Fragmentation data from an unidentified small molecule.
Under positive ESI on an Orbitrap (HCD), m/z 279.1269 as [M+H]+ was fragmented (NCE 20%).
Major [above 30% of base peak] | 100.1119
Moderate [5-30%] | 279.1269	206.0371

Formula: C15H19ClN2O
Name: 2-((5-Chloroquinolin-8-yl)oxy)-N,N-diethylethan-1-amine
Smiles: CCN(CC)CCOc1ccc(Cl)c2cccnc12
